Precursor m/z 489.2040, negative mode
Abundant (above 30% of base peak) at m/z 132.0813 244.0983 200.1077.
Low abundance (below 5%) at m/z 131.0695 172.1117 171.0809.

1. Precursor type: [2M-H]-
2. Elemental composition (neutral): C14H15NO3
3. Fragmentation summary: 244.0983 C14H14NO3-; 200.1077 C13H14NO-; 132.0813 C9H10N-
4. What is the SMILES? c1cccc2c1C(C)CN2C(=O)C1(C(=O)O)CC1
5. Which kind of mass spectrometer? Bruker timsTOF Pro 2
6. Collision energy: 20/40/60 eV combined
7. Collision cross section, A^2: 217.7
